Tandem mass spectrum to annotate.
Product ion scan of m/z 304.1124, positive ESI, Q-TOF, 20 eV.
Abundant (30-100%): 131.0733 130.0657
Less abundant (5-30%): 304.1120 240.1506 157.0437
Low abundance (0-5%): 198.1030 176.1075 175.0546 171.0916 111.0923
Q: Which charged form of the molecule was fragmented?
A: [M+H-H2O]+
Q: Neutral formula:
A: C15H19N3O3S
Q: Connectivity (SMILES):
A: CC(C)n1cnc(S(=O)(=O)Nc2ccccc2C=CCO)c1
